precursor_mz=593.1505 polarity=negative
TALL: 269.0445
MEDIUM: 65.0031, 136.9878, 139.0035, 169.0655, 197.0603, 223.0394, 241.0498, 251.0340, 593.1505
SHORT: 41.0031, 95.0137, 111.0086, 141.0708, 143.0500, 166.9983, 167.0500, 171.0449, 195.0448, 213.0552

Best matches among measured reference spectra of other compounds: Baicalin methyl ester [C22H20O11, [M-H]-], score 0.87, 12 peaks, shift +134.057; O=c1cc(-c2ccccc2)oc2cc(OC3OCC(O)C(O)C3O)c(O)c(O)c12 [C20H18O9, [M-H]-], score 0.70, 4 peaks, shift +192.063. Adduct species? [M-H]-. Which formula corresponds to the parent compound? C27H30O15. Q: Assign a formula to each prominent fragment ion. 269.0445 C15H9O5-; 241.0498 C14H9O4-; 223.0394 C14H7O3-; 139.0035 C6H3O4-; 65.0031 C4HO-. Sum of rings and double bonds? 13. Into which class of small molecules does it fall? Flavonoid glycosides. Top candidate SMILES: O=c1cc(-c2ccccc2)oc2cc(OC3OC(COC4OC(CO)C(O)C(O)C4O)C(O)C(O)C3O)c(O)c(O)c12. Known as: Oroxin B. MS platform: Orbitrap ID-X, MSn scans merged into one pseudo-MS2. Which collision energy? merged NCE 15/20/40/60.
